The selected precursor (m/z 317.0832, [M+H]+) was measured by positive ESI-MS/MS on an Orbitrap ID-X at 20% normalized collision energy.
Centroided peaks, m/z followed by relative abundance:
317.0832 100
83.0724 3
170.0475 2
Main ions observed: 83.0724 C5H9N+. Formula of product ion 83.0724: C5H9N+. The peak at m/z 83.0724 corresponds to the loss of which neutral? C7H9ClN3O2S. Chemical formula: C12H17ClN4O2S. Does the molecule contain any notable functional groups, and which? sulfonamide, pyrimidine, aryl chloride. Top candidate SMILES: O=S(=O)(C1CC1)N1CCCN(c2ncc(Cl)cn2)CC1.
